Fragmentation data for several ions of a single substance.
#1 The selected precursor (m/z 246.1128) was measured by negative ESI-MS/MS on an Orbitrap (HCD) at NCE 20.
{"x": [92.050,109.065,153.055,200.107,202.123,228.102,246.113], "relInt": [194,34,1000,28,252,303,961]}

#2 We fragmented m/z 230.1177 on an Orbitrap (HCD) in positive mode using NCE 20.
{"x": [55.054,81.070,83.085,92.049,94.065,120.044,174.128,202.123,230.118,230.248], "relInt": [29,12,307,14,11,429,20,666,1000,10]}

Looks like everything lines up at 247.1201 from 246.1128 as [M-H]-, 247.1210 from 230.1177 as [M+H-H2O]+ neutral.
Formula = C14H17NO3
Fragments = from the [M+H-H2O]+ precursor, 202.123 C13H16NO+; 120.044 C7H6NO+; 83.085 C6H11+
Smiles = O=C(O)C1CCCCC1C(=O)Nc1ccccc1
